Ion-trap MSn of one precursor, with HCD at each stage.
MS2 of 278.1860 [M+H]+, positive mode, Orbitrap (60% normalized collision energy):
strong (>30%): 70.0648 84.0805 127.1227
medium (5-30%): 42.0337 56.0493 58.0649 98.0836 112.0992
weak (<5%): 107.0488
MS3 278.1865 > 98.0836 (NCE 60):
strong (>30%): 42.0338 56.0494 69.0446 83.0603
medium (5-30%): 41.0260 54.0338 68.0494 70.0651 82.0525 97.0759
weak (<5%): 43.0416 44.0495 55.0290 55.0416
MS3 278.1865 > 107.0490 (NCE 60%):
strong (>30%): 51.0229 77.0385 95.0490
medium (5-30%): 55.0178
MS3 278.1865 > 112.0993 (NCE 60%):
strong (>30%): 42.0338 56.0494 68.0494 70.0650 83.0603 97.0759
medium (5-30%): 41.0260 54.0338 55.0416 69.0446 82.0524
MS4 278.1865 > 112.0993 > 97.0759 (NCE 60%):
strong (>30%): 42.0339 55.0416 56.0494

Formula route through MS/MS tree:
C15H24N3O2+ -(C10H14NO2)-> C5H10N2+
C15H24N3O2+ -(C8H17N3O)-> C7H7O+
C15H24N3O2+ -(C9H12NO2)-> C6H12N2+ -(CH3)-> C5H9N2+
Determine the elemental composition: C15H23N3O2
Translate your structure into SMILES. CC(C(=O)NCc1cccc(O)c1)N1CCN(C)CC1
